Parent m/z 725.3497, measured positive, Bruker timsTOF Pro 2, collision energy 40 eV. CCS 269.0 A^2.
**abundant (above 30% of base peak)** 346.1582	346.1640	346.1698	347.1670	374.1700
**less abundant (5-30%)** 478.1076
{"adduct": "[2M+Na]+", "neutral_mass": "351.1808", "formula": "C18H21N7O", "fragments": "374.1700 C18H21N7NaO+", "groups": "amide; benzene ring; piperidine; pyrazole", "smiles": "Cc1cc(C)n(-c2ccc(C(=O)N3CCCC(c4nnn[nH]4)C3)cc2)n1", "name": "1-[4-(3,5-dimethyl-1H-pyrazol-1-yl)benzoyl]-3-(1H-1,2,3,4-tetrazol-5-yl)piperidine"}
